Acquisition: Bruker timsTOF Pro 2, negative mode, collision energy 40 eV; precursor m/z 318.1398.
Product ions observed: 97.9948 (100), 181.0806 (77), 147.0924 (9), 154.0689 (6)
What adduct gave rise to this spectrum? [M-H]-
Theoretical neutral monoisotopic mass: 319.1467
Precursor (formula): C15H20N5OS-
Can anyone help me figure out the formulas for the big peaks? 181.0806 C9H13N2S-, 154.0689 C8H12NS-, 97.9948 C3H2N2S-
Formula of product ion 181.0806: C9H13N2S-
Precursor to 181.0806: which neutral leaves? C6H7N3O
So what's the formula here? C15H21N5OS
Index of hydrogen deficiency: 8
Does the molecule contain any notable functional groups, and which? urea; pyrazole; thiazole
Give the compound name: 1-(5-cyclohexyl-1,3-thiazol-2-yl)-3-[(1-methyl-1H-pyrazol-5-yl)methyl]urea
Molecular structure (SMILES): Cn1nccc1CNC(=O)Nc1ncc(C2CCCCC2)s1
